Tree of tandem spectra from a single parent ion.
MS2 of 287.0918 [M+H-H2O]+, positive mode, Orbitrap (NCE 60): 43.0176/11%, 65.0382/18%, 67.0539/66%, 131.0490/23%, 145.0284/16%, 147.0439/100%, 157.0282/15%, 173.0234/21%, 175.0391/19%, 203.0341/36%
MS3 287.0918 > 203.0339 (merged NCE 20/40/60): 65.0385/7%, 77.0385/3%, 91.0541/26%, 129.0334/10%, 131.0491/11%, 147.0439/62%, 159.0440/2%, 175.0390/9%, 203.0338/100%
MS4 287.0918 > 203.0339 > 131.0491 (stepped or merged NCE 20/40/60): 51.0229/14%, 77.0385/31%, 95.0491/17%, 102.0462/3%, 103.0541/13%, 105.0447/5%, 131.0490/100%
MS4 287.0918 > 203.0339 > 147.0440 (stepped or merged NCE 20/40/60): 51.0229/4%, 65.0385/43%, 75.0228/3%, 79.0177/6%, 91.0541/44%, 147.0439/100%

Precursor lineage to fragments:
C16H15O5+ -(C5H8O)-> C11H7O4+ -(C2O2)-> C9H7O2+
Empirical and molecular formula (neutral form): C16H16O6
So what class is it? Furanocoumarins
Biosynthetic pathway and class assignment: Shikimates and Phenylpropanoids > Coumarins
Compound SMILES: CC(C)(O)C(O)COc1c2occc2cc2ccc(=O)oc12
What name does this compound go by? Heraclenol
